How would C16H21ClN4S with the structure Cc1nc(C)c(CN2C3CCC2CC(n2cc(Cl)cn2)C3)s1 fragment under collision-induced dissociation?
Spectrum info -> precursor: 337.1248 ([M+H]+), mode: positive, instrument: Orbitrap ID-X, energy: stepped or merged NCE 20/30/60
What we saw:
(44.979 3) (85.010 19) (110.096 6) [C7H12N+] (126.037 100) [C6H8NS+] (212.095 13) [C10H15ClN3+] (337.125 22) [C16H22ClN4S+]
